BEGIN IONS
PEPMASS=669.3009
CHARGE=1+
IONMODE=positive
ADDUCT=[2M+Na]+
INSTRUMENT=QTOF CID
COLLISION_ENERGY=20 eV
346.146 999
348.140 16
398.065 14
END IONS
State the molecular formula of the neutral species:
C17H25NO3S
What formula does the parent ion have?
C34H50N2NaO6S2+
